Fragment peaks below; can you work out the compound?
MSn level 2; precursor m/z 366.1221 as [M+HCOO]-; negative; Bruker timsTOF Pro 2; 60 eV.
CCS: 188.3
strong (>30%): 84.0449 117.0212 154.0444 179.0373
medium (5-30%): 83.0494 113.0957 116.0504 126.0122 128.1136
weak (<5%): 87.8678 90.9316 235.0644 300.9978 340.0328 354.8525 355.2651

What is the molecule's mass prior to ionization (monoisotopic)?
321.1244
Elemental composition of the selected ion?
C17H21ClN3O4-
The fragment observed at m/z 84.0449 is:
C4H6NO-
MolecularFormula:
C16H20ClN3O2
Canonical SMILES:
CCNc1ccc(Cl)cc1C(=O)N1CC(NC(=O)C2CC2)C1
